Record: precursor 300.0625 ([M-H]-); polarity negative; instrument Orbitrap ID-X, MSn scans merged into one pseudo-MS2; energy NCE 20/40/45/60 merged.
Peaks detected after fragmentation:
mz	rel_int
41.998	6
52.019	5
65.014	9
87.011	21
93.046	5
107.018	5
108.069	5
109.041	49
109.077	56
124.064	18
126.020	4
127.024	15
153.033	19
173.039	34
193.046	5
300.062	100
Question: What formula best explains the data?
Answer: C12H13F2N3O2S
Question: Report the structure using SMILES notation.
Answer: CC(C)n1cnc(S(=O)(=O)Nc2ccc(F)c(F)c2)c1
